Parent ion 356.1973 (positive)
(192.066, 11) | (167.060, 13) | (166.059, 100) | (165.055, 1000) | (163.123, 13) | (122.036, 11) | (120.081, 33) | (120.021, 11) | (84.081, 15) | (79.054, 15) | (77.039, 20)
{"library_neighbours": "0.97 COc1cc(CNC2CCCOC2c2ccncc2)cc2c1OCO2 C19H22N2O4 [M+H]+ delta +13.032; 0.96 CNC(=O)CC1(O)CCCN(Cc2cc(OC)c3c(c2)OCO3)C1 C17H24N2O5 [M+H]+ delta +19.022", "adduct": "[M+H]+", "formula": "C20H25N3O3", "precursor_ion": "C20H26N3O3+", "diagnostic_ions": "77.039 = phenyl", "name": "[(7-methoxy-1,3-dioxaindan-5-yl)methyl]({[(2R,3S)-1-methyl-2-(pyridin-3-yl)pyrrolidin-3-yl]methyl})amine", "smiles": "O1COc2c(OC)cc(CNCC3CCN(C)C3c3cccnc3)cc21", "instrument": "Bruker timsTOF Pro 2", "collision_energy": "40 eV", "ccs": "179.5"}
